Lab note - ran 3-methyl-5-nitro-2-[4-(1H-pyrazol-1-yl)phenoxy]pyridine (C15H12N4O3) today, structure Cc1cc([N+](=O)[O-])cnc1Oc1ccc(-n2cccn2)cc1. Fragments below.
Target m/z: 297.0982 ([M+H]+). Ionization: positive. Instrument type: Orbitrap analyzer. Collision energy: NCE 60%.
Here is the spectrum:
89.039 [80], 116.049 [165], 117.057 [116], 131.060 [359], 132.068 [453], 133.052 [128], 134.060 [114], 143.060 [214], 144.068 [234], 154.065 [270], 156.068 [95], 160.063 [1000], 168.081 [116], 181.076 [107], 183.079 [213], 195.092 [228], 196.087 [80], 222.103 [189], 250.098 [97]
